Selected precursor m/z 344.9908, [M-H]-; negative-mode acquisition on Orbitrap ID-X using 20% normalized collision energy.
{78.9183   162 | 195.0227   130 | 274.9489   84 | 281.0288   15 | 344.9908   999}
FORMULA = C12H15BrN2O3S
SMILES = CC(C)C(=O)N1CCc2cc(Br)c(S(N)(=O)=O)cc21
